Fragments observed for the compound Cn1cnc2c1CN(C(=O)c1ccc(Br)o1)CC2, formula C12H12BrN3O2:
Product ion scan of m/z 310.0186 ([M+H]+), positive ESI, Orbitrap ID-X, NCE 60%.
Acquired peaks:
68.049 [33]  80.049 [29]  94.053 [38]  94.065 [23]  109.076 [999]  121.076 [52]  136.087 [78]  172.923 [274]  310.019 [47]
